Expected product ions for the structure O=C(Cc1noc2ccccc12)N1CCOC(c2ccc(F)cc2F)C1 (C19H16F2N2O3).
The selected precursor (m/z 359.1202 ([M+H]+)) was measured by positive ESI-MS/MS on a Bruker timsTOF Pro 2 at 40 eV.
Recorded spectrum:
# +++ (above 30% of base peak)
132.0450 [C8H6NO+], 160.0402, 182.0783 [C10H10F2N+], 200.0888 [C10H12F2NO+]
# ++ (5-30%)
127.0358 [C7H5F2+], 141.0511 [C8H7F2+], 153.0520 [C9H7F2+], 154.0478 [C8H6F2N+], 156.0624 [C8H8F2N+], 159.0556 [C9H7N2O+], 165.0519 [C10H7F2+], 203.0799 [C11H11N2O2+]
